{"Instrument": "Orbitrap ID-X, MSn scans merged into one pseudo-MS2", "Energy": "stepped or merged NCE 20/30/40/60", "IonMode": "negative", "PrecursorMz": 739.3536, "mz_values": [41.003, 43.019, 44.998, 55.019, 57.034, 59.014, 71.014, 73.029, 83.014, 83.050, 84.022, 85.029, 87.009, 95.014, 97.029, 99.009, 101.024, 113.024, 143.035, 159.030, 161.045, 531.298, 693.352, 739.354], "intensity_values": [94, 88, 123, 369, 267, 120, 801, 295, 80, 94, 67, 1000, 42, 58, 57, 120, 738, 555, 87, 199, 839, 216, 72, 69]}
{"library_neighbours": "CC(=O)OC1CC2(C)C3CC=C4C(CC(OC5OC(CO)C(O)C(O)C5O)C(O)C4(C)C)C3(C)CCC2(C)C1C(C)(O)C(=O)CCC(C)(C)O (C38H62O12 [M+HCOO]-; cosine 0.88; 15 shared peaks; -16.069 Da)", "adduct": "[M+HCOO]-", "neutral_mass": "694.3564", "formula": "C36H54O13", "rdbe": "10", "class": "Steroid lactones", "np_class": "Terpenoids; Steroids", "groups": "lactone; aldehyde; alcohol; methoxy; glycoside; steroid-type tetracycle", "smiles": "C1(O)C(CO)OC(OC2C(C)OC(OC3CCC4(C=O)C(CCC5C4CCC4(C)C(C6=CC(=O)OC6)CCC54O)C3)CC2OC)C(O)C1O", "name": "Boivinide c", "reported_from": "Strophanthus boivinii"}
